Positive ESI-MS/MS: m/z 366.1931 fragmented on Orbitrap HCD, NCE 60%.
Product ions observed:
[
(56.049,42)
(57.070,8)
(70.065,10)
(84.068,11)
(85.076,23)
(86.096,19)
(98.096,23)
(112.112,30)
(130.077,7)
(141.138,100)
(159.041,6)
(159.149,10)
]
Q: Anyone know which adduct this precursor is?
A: [M+H]+
Q: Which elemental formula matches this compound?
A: C19H28ClN3O2
Q: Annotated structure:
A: CC(C)(O)CN1CCN(C(=O)NC2CC(c3ccc(Cl)cc3)C2)CC1
